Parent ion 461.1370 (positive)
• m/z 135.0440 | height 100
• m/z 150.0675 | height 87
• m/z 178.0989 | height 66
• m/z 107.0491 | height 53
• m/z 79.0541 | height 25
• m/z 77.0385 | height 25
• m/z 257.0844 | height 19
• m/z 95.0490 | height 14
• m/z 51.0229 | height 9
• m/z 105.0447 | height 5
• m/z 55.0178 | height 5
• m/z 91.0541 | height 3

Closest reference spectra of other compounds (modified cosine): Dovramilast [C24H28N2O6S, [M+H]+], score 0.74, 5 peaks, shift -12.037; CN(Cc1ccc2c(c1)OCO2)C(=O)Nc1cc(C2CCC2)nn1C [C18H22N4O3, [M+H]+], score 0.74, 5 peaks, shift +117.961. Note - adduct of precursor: [M+H]+. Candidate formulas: C20H22Cl2N8O (+0.8 ppm), C20H26F2N2O4S2 (-1.0 ppm), C14H27F2N6O3PS2 (+1.2 ppm), C22H24N2O7S (-1.5 ppm); 169 CHNOPSFCl formulas within 5 ppm. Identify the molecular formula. C22H24N2O7S. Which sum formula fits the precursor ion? C22H25N2O7S+. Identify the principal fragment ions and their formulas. 257.0844 C12H17O4S+, 178.0989 C11H14O2+, 150.0675 C9H10O2+, 135.0440 C8H7O2+, 107.0491 C7H7O+, 95.0490 C6H7O+, 79.0541 C6H7+, 77.0385 C6H5+. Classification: Organoheterocyclic compounds > Isoindoles and derivatives > Isoindolines. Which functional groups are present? amide, imide, sulfone, methoxy, benzene ring. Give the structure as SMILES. CCOc1cc(C(CS(C)(=O)=O)N2C(=O)c3cccc(NC(C)=O)c3C2=O)ccc1OC. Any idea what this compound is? Apremilast. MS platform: Orbitrap ID-X, MSn scans merged into one pseudo-MS2. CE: NCE 20/30/40/60 merged.
